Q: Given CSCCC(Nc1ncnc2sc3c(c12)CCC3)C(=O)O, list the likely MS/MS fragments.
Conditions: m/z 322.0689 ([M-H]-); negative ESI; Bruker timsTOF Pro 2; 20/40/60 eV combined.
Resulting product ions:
[322.069, 100] (C14H16N3O2S2-), [204.060, 29] (C10H10N3S-), [278.079, 27] (C13H16N3S2-), [274.066, 15] (C13H12N3O2S-), [230.076, 15] (C12H12N3S-), [216.061, 12] (C11H10N3S-), [175.034, 12] (C9H7N2S-), [148.023, 4], [190.045, 4] (C9H8N3S-)
